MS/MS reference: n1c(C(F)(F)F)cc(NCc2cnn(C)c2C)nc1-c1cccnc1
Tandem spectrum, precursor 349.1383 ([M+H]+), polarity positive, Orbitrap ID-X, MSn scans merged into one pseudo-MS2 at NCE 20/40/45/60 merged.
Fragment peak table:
peak	m/z (Th)	RelativeIntensity	Ion
1	56.049	201
2	67.029	101
3	78.034	37	C5H4N+
4	90.015	48
5	96.044	30
6	105.045	305	C6H5N2+
7	109.076	478	C6H9N2+
8	137.032	66
9	214.059	22
10	224.043	80	C10H5F3N3+
11	241.070	1000	C10H8F3N4+
12	349.138	215	C16H16F3N6+
